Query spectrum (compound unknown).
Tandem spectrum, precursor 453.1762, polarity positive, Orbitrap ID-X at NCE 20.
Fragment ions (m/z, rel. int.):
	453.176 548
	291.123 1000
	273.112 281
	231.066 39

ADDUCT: [M+H]+
NEUTRAL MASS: 452.1682
FRAGMENTS: 291.123 C16H19O5+; 273.112 C16H17O4+; 231.066 C13H11O4+
NEUTRAL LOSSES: C6H10O5 (an anhydrohexose) to 291.123; C6H12O6 (a hexose) to 273.112
FORMULA: C22H28O10
RDBE: 9
GROUPS: alcohol; methoxy; glycoside; benzene ring
SMILES: COc1c2c(cc3oc(C)cc(=O)c13)OC(C(C)(C)OC1OC(CO)C(O)C(O)C1O)C2
NAME: 5-O-Methylvisammioside
MAIN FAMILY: Apiaceae
